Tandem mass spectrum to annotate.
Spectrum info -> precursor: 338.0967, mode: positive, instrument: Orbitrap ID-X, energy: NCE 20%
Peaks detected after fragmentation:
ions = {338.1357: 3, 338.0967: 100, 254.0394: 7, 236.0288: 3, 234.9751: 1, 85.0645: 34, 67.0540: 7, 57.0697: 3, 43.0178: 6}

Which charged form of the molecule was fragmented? [M+H]+. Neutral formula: C15H16FN3O3S. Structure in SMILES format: O=C(O)CSc1nnc(-c2ccc(F)cc2)n1CC1CCCO1.
